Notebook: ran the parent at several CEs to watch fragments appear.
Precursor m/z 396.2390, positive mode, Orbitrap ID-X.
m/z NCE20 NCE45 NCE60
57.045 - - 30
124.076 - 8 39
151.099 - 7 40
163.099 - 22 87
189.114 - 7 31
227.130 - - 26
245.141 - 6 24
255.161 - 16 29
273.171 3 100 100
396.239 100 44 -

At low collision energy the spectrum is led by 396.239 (C22H30N5O2+); at high energy, 273.171 (C15H21N4O+) takes over.
1. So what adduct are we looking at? [M+H]+
2. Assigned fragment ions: 273.171 C15H21N4O+; 255.161 C15H19N4+; 245.141 C13H17N4O+; 227.130 C13H15N4+; 189.114 C10H13N4+; 163.099 C8H11N4+; 151.099 C7H11N4+; 124.076 C7H10NO+
3. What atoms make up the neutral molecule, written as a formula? C22H29N5O2
4. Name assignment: 3-{1-[6-(cyclopropylamino)pyrimidin-4-yl]piperidin-4-yl}-N-(3-methoxyphenyl)propanamide
5. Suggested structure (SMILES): COc1cccc(NC(=O)CCC2CCN(c3cc(NC4CC4)ncn3)CC2)c1
